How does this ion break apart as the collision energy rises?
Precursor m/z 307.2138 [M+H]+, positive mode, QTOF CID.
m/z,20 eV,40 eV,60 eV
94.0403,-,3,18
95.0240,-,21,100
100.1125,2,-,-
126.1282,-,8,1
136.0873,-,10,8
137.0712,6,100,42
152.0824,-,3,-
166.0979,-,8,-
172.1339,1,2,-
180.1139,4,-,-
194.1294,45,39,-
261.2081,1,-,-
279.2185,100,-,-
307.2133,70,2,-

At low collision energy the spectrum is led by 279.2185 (C15H27N4O+); at high energy, 95.0240 (C4H3N2O+) takes over.
fragments	279.2185 C15H27N4O+, 194.1294 C10H16N3O+, 137.0712 C7H9N2O+, 136.0873 C7H10N3+, 95.0240 C4H3N2O+, 94.0403 C4H4N3+
formula	C16H26N4O2
smiles	CC(C)CC1C(=O)NCCCN1C(=O)c1ccn(C(C)C)n1
name	3-(2-methylpropyl)-4-[1-(propan-2-yl)-1H-pyrazole-3-carbonyl]-1,4-diazepan-2-one
